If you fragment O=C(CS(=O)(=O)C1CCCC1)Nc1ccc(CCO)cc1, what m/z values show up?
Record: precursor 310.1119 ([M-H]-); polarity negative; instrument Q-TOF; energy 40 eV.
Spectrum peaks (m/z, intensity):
63.963:202[O2S-] 78.986:999[CH3O2S-] 103.958:76[C2O3S-] 132.045:30[C8H6NO-] 136.076:144[C8H10NO-] 147.049:169[C6H11O2S-] 173.027:256[C7H9O3S-]
